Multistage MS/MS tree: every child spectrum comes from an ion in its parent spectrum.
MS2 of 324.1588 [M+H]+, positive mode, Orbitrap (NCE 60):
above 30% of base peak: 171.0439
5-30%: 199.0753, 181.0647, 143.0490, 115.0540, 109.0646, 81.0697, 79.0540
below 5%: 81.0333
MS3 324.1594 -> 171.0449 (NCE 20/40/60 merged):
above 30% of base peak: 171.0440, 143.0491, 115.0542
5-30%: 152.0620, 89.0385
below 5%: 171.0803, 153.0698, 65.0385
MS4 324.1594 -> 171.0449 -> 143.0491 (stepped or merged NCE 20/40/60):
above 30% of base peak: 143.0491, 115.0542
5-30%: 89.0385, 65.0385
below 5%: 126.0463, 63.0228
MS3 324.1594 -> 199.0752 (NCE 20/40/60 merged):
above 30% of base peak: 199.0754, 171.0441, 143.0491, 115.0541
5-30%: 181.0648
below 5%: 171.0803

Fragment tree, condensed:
C20H22NO3+ -(C9H15NO)-> C11H7O2+ -(CO)-> C10H7O+
C20H22NO3+ -(C7H11NO)-> C13H11O2+
{"formula": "C20H21NO3", "smiles": "CCOc1ccc2ccccc2c1C(=O)NC(C)Cc1ccoc1"}
